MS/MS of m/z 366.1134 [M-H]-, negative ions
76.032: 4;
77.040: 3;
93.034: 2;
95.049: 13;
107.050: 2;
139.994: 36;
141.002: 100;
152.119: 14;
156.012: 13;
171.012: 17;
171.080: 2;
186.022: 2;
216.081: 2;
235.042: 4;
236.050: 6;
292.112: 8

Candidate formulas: C16H21N3O5S (+1.3 ppm), C11H22ClF4N5S (-3.8 ppm), C17H22FN3OS2 (+5.0 ppm), C14H18FN7O2S (-5.4 ppm), C13H23Cl2N5O3 (+7.8 ppm); 101 CHNOPSFCl formulas within 10 ppm
What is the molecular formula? C16H21N3O5S
Detected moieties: carboxylic acid, methoxy, sulfonamide, benzene ring, pyrazole
Structure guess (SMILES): CCC(C)n1nc(NS(=O)(=O)c2ccc(OC)c(C(=O)O)c2)cc1C
Instrument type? Bruker timsTOF Pro 2
Collision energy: 40 eV
Collision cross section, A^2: 177.3
